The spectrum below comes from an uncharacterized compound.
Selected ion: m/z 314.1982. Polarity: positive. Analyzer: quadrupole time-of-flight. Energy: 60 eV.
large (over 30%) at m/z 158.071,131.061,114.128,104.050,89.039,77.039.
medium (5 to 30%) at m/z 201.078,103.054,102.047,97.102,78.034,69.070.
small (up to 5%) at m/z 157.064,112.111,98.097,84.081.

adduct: [M+H]+
formula: C17H23N5O
smiles: c1ccc(CNC(=O)N2CCC(C)CC2C)cc1-n1cncn1
